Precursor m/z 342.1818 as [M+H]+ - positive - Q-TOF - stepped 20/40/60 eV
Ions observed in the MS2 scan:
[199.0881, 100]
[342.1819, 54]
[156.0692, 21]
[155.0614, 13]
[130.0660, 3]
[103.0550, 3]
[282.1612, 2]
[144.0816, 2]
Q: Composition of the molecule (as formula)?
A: C19H23N3O3
Q: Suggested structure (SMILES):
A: COC(=O)C1(C)CCN(C(=O)c2cc(C)n(-c3ccc(C)cc3)n2)C1
Q: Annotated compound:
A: methyl 3-methyl-1-[5-methyl-1-(4-methylphenyl)-1H-pyrazole-3-carbonyl]pyrrolidine-3-carboxylate
